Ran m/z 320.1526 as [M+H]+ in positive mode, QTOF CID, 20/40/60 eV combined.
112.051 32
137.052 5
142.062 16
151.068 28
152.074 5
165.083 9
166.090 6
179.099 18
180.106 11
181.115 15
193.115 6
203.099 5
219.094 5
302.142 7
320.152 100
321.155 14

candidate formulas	C14H25NO5S (-0.1 ppm), C17H22ClN3O (+0.6 ppm), C15H18FN5O2 (+2.7 ppm), C9H20F3N5O4 (-4.4 ppm); 35 CHNOPSFCl formulas within 10 ppm
formula	C15H18FN5O2
fragments	181.115 C10H14FN2+; 180.106 C10H13FN2+; 179.099 C10H12FN2+; 151.068 C8H8FN2+; 142.062 C5H8N3O2+
rdbe	9
smiles	CN1CCCN(C(=O)Cn2ncn(C)c2=O)c2ccc(F)cc21
